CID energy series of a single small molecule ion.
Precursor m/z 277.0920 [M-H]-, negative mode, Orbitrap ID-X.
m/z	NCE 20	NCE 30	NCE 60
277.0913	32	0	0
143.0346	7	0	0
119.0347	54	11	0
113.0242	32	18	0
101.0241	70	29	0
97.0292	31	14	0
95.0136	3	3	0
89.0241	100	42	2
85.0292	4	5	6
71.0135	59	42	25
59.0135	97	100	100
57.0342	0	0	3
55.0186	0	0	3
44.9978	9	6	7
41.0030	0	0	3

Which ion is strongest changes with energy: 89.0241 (C3H5O3-) at the low end, 59.0135 (C2H3O2-) at the high end.
Which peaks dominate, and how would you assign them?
119.0347 C4H7O4-, 113.0242 C5H5O3-, 101.0241 C4H5O3-, 97.0292 C5H5O2-, 89.0241 C3H5O3-, 71.0135 C3H3O2-, 59.0135 C2H3O2-
Molecular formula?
C11H18O8
Can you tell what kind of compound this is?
Lipids and lipid-like molecules / Saccharolipids
Compound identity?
Securiterpenoside
Suggested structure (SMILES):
C=C(CCOC1OC(CO)C(O)C(O)C1O)C(=O)O
